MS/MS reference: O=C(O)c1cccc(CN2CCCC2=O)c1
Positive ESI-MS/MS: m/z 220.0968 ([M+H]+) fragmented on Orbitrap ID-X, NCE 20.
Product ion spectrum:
productMz = [119.0488,135.0439,220.0968]
rel = [0.12,0.06,1.00]
ann = ["C8H7O+","C8H7O2+","C12H14NO3+"]
